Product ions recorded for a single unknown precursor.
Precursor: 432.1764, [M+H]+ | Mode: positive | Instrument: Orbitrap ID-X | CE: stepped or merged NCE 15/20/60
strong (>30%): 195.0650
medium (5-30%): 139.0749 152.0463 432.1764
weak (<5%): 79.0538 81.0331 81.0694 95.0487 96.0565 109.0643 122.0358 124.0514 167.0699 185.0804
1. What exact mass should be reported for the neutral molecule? 431.1693
2. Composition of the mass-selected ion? C21H26N3O7+
3. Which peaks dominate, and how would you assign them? 195.0650 C10H11O4+, 167.0699 C9H11O3+, 139.0749 C8H11O2+
4. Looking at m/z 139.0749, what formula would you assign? C8H11O2+
5. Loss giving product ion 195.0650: C11H15N3O3
6. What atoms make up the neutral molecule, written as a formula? C21H25N3O7
7. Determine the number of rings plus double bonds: 11
8. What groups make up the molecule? amide, methoxy, benzene ring, pyridine, morpholine
9. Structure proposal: COc1cc(C(=O)Nc2cc(C(=O)N3CCOCC3)cn(C)c2=O)cc(OC)c1OC
